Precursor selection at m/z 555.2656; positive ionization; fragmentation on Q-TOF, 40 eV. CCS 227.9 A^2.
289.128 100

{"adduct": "[2M+Na]+", "formula": "C12H18N4O3"}
